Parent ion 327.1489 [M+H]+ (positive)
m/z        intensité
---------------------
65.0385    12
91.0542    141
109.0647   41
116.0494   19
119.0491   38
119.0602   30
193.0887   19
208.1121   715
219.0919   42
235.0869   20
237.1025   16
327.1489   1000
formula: C22H18N2O
precursor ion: C22H19N2O+
fragments: 219.0919 C15H11N2+, 91.0542 C7H7+
smiles: Cc1cccc(-n2c(-c3ccccc3C)nc3ccccc3c2=O)c1
instrument: Orbitrap ID-X
collision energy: NCE 20/60 merged
